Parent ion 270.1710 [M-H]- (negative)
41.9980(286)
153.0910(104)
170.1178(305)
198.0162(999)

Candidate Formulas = C14H25NO4 (-0.3 ppm), C15H26FNS (+4.7 ppm)
Formula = C14H25NO4
Smiles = CC(NC(=O)OC(C)(C)C)C1CCC(C(=O)O)CC1
Instrument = Orbitrap ID-X
Collision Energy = NCE 60%
